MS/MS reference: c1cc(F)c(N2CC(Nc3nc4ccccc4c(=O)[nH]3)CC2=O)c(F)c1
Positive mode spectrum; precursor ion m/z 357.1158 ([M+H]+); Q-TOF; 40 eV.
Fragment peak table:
peak_list = [(196.057,100),(162.066,39),(140.031,25),(168.062,17),(145.040,15),(148.056,4),(186.067,2)]
